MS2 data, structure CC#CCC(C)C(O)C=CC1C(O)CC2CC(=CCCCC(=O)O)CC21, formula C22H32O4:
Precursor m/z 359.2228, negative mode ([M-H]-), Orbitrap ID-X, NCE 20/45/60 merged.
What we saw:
| m/z | rel. int. | ion |
|---|---|---|
| 41.0028 | 4 | C2HO- |
| 43.0184 | 3 | C2H3O- |
| 59.0133 | 4 | C2H3O2- |
| 231.1381 | 10 | C15H19O2- |
| 249.1488 | 3 | C15H21O3- |
| 253.1953 | 2 | C19H25- |
| 323.2006 | 3 | C22H27O2- |
| 341.2109 | 16 | C22H29O3- |
| 359.2212 | 100 | C22H31O4- |
